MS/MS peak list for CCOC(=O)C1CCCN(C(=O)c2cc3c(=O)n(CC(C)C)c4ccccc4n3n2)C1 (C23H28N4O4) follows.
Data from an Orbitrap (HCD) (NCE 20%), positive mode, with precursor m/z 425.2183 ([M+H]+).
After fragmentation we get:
268.108 (101, C15H14N3O2+), 286.118 (371), 379.176 (138, C21H23N4O3+), 425.218 (999, C23H29N4O4+)
